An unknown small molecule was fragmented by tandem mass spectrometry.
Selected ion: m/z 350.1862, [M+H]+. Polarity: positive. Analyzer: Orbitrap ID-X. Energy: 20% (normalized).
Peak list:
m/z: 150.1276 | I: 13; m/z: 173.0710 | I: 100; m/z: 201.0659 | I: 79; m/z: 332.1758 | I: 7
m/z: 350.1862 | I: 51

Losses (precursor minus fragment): H2O (water) to 332.1758
State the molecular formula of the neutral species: C21H23N3O2
IHD? 12
Give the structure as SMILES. CCCCc1ccc(NC(=O)Cc2nn(C)c(=O)c3ccccc23)cc1
